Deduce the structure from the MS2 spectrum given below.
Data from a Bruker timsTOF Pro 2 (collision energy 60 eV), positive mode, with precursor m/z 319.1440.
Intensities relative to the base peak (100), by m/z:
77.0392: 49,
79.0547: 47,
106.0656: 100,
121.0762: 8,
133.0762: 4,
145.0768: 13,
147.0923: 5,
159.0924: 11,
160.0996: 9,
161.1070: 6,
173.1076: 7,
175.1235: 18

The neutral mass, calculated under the [M+H]+ assumption, is 319.1440 - 1.0073 = 318.1367 Da.
Formula: C15H19ClN6, +2.4 ppm, RDBE 9 (one of 46 candidates at 10 ppm).
Major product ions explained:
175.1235 C11H15N2+, loss of C4H5ClN4
159.0924 C10H11N2+, loss of C5H9ClN4
145.0768 C9H9N2+, loss of C6H11ClN4
106.0656 C7H8N+, loss of C8H12ClN5
77.0392 C6H5+, loss of C9H15ClN6
Substructures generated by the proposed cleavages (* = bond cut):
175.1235 *Cc1ccc(C)nc1N1CCCC1
159.0924 *c1ccc(C)nc1N1CCCC1
145.0768 *c1ccc(*)c(N2CCCC2)n1
106.0656 *Cc1ccc(C)nc1*
Spectrum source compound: Cc1ccc(CNc2ncnc(N)c2Cl)c(N2CCCC2)n1, C15H19ClN6.
